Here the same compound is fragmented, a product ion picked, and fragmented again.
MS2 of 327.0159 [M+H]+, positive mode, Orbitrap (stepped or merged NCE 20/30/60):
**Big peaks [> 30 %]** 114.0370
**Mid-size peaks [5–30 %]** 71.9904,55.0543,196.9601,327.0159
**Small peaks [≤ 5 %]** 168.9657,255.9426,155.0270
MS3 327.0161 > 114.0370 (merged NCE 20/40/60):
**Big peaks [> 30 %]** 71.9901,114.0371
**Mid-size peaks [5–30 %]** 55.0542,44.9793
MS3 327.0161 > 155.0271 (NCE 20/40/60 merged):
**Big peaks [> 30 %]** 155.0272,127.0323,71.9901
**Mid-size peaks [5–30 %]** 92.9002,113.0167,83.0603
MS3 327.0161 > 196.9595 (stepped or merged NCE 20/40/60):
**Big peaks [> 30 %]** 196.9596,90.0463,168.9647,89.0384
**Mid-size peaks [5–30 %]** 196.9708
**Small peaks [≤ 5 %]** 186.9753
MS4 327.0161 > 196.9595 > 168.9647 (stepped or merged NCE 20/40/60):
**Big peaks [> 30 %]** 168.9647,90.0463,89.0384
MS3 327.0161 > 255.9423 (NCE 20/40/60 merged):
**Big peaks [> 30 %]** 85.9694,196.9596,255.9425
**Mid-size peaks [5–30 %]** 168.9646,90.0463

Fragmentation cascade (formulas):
C13H16BrN2OS+ -(C8H8BrNO)-> C5H8NS+
C13H16BrN2OS+ -(C7H9Br)-> C6H7N2OS+
C13H16BrN2OS+ -(C5H10N2S)-> C8H6BrO+ -(CO)-> C7H6Br+
C13H16BrN2OS+ -(C4H9N)-> C9H7BrNOS+
FORMULA	C13H15BrN2OS
SMILES	c1(C)ccc(C(=O)NC(=S)N2CCCC2)cc1Br
